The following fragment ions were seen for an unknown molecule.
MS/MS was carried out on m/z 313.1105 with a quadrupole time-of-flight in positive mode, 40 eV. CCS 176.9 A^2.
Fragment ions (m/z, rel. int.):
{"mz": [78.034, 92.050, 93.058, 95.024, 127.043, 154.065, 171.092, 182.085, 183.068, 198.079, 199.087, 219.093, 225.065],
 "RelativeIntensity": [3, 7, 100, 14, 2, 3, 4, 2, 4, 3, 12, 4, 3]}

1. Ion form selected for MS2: [M+H]+
2. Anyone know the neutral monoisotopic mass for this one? 312.1023
3. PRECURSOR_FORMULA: C16H14FN4O2+
4. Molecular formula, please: C16H13FN4O2
5. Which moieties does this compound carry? amide; benzene ring; pyridine; pyrazole; aryl fluoride
6. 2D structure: O=C(Nc1ccc(OCc2ccccn2)c(F)c1)c1cc[nH]n1
